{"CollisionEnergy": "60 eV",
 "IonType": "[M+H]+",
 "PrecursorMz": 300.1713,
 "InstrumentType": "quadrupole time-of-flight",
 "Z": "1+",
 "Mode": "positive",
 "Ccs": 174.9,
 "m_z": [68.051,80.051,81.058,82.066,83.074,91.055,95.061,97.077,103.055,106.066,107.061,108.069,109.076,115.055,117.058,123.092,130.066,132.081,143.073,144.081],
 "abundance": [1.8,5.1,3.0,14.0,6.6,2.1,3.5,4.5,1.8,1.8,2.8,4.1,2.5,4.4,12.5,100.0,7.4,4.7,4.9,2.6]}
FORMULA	C17H21N3O2
GROUPS	amide; alcohol; benzene ring; pyrazole
SMILES	C(=O)(C(C)c1c(C)n[nH]c1C)N1CC(CO)c2ccccc21
